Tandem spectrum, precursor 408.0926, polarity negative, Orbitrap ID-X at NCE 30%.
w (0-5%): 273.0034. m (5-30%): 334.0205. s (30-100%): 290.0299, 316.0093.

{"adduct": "[M-H]-", "neutral_mass": "409.1001", "formula": "C18H24BrN3O3", "precursor_ion": "C18H23BrN3O3-", "fragments": "334.0205 C14H13BrN3O2-; 316.0093 C14H11BrN3O-; 290.0299 C13H13BrN3-; 273.0034 C13H10BrN2-", "smiles": "CC(C)(C)OC(=O)N1C2CCC(C2)C1C(=O)Nc1ccc(Br)cc1N"}
